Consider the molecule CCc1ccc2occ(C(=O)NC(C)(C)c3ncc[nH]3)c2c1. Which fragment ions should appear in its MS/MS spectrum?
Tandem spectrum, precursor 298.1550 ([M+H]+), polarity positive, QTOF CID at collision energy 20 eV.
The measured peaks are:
strong (>30%): 109.076
medium (5-30%): 173.061 190.087 298.155
